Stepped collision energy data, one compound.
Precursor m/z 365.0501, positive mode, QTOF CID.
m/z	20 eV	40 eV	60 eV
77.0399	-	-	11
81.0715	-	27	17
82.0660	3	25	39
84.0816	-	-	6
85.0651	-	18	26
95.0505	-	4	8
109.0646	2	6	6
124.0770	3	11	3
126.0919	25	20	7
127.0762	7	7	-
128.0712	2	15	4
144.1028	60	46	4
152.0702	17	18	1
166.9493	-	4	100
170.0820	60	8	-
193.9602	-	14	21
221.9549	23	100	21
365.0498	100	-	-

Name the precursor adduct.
[M+H]+
What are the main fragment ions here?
221.9549 C9H5BrNO+, 193.9602 C8H5BrN+, 170.0820 C8H12NO3+, 152.0702 C8H10NO2+, 144.1028 C7H14NO2+, 128.0712 C6H10NO2+, 126.0919 C7H12NO+, 124.0770 C7H10NO+
Elemental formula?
C16H17BrN2O3
Translate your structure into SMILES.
O=C(O)CC1CCN(C(=O)c2cc3cc(Br)ccc3[nH]2)CC1
Compound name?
2-[1-(5-bromo-1H-indole-2-carbonyl)piperidin-4-yl]acetic acid
